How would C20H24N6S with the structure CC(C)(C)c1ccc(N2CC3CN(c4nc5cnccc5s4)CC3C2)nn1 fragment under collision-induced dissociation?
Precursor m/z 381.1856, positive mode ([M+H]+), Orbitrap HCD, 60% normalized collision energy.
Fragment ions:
mid (5–30 %)	137.0167, 204.0591, 245.0857, 202.0434, 137.1072, 178.0434, 365.1540, 122.0837, 164.1182, 219.0826, 245.1762, 164.0276, 218.1653, 216.1496
high (> 30 %)	381.1855, 202.1339
